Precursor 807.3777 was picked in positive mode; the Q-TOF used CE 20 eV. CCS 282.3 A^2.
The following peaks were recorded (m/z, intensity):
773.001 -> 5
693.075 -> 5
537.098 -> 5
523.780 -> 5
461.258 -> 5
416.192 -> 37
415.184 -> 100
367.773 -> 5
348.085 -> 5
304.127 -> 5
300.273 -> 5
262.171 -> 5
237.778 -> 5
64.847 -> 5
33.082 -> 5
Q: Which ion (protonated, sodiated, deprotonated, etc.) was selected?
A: [2M+Na]+
Q: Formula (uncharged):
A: C21H24N6O2
Q: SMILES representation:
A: CC(C(=O)N1CCC2(CCc3ccccc3O2)CC1)n1cnc2c(N)ncnc21
